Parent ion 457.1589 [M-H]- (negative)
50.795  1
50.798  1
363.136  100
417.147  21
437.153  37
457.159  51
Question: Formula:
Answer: C22H21F3N6O2
Question: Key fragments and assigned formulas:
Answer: 437.153 C22H19F2N6O2-; 417.147 C22H18FN6O2-
Question: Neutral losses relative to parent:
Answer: FH (hydrogen fluoride) to 437.153
Question: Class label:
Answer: Anilides
Question: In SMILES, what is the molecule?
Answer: Cc1ccc(Nc2nc(Nc3cc(OC)ncc3C)ncc2C(F)(F)F)c(NC(=O)C=C)c1
Question: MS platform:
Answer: Orbitrap ID-X
Question: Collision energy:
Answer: 20% (normalized)
